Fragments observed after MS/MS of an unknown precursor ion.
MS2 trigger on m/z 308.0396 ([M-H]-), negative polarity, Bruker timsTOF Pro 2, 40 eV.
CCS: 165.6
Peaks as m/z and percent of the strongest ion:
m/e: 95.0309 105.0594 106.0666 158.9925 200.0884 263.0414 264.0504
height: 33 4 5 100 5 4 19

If [M-H]- is correct, the neutral compound is 308.0396 + 1.0073 = 309.0469 Da.
For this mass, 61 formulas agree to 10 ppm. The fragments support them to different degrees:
C14H12FNO4S -0.7 ppm, 100%
C11H10F3NO6 +2.8 ppm, 97%
C13H10F2N3O2P -3.2 ppm, 97%
C11H13F2NO5S -4.4 ppm, 100%
Peak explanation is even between C14H12FNO4S and C11H13F2NO5S. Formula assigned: C14H12FNO4S (-0.7 ppm, RDBE 9).
Interpreting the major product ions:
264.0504 C13H11FNO2S-, loss of carbon dioxide (CO2)
158.9925 C6H4FO2S-, loss of C8H7NO2
106.0666 C7H8N-, loss of C7H3FO4S
95.0309 C6H4F-, loss of C8H7NO4S
Annotated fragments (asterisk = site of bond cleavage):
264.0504 *Cc1cccc(NS(=O)(=O)c2ccc(F)cc2)c1
158.9925 *S(=O)(=O)c1ccc(F)cc1
106.0666 *Cc1cccc(N*)c1
95.0309 *c1ccc(F)cc1
In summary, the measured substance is O=C(O)Cc1cccc(NS(=O)(=O)c2ccc(F)cc2)c1, of composition C14H12FNO4S.
